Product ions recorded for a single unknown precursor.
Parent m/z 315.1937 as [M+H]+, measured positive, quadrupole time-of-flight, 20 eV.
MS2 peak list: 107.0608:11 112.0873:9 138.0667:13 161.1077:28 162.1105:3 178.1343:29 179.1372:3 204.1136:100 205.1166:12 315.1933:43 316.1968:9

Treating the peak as [M+H]+ leaves a neutral of 315.1937 - 1.0073 = 314.1864 Da.
Only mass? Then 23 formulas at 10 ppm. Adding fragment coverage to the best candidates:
C18H25F3O +2.1 ppm, 69%
C16H22N6O +2.9 ppm, 87%
C20H26O3 -5.6 ppm, 69%
Anyone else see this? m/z 161.1077 fits C10H13N2+ from C16H22N6O but nothing from C20H26O3.
Fragments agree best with C16H22N6O, which has 9 rings plus double bonds and a +2.9 ppm error.
Product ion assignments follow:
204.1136 C11H14N3O+, loss of C5H9N3
178.1343 C10H16N3+, loss of C6H7N3O
161.1077 C10H13N2+, loss of C6H10N4O
138.0667 C6H8N3O+, loss of C10H15N3
112.0873 C5H10N3+, loss of C11H13N3O
107.0608 C6H7N2+, loss of C10H16N4O
Parts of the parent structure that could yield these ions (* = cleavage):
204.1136 *C(=O)NC1CCN(c2ccccn2)CC1
178.1343 *NC1CCN(c2ccccn2)CC1
161.1077 *C1CCN(c2ccccn2)CC1
138.0667 *C(=O)Nc1cnn(CC)c1
Solution: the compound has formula C16H22N6O and SMILES CCn1cc(NC(=O)NC2CCN(c3ccccn3)CC2)cn1.
